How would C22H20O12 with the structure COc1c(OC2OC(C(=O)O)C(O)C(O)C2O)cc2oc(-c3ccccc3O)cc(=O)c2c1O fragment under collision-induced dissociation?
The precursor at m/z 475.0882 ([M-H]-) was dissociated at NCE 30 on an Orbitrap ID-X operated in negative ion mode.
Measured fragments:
299.0546:100 113.0242:28 284.0314:26 85.0292:15 59.0135:7 95.0136:6 99.0085:5 71.0135:4 175.0245:3 75.0085:3 103.0034:2 117.0191:2
